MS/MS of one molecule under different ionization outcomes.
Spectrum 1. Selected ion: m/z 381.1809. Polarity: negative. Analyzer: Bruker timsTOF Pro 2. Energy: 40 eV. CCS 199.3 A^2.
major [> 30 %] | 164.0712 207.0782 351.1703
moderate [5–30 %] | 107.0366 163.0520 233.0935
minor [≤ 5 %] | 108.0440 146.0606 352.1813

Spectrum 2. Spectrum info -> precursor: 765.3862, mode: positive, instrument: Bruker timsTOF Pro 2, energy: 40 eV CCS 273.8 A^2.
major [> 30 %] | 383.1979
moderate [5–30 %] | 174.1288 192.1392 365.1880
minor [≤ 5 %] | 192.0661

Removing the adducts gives 382.1882 from 381.1809 as [M-H]-; 382.1895 from 765.3862 as [2M+H]+.
Based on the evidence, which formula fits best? C22H26N2O4. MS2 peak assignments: from the [2M+H]+ precursor, 383.1979 C22H27N2O4+, 192.1392 C12H18NO+, 174.1288 C12H16N+. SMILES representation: CCC(=O)Nc1ccc(O)c(C(=O)N2CCCC(CO)(c3ccccc3)C2)c1. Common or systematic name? N-{4-hydroxy-3-[3-(hydroxymethyl)-3-phenylpiperidine-1-carbonyl]phenyl}propanamide.
